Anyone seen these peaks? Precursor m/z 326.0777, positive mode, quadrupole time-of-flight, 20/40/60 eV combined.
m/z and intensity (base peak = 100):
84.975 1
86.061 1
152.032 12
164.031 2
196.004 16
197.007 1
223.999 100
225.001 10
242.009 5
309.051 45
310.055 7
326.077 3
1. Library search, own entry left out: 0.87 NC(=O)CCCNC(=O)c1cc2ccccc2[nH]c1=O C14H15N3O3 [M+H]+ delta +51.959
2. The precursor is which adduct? [M+H]+
3. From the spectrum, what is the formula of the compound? C14H13F2N3O2S
4. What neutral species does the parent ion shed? H3N (ammonia) to 309.051
5. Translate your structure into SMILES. NC(=O)CCCNC(=O)c1csc(-c2c(F)cccc2F)n1
